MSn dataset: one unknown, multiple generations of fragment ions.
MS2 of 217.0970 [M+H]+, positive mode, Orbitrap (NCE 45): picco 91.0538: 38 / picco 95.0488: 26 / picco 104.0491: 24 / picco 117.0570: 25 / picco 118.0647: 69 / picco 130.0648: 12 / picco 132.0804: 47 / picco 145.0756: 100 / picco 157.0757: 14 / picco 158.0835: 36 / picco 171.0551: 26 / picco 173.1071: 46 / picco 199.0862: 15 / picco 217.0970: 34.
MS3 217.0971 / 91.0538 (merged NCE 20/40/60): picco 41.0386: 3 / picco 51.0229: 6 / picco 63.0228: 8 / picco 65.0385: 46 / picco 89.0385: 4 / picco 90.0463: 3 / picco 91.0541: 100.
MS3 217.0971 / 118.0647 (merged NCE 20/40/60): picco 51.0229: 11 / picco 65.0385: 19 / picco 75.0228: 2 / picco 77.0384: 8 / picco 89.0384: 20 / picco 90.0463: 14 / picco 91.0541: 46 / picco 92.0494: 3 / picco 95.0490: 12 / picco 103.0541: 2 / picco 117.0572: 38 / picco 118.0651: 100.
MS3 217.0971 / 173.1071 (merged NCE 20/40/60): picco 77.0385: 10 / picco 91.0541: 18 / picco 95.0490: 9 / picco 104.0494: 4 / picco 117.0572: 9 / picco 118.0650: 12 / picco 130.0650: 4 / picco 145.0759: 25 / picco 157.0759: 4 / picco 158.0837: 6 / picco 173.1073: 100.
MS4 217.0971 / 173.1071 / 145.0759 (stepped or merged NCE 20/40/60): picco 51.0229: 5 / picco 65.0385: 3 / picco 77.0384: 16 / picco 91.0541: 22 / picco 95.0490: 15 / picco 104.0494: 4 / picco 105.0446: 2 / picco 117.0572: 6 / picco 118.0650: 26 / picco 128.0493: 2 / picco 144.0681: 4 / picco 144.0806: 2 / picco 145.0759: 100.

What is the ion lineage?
C12H13N2O2+, minus CO2 gives C11H13N2+, minus C2H4 gives C9H9N2+
Suggest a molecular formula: C12H12N2O2. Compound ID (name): 5-ethyl-1-phenyl-1H-pyrazole-4-carboxylic acid. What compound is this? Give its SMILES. CCc1c(C(=O)O)cnn1-c1ccccc1.
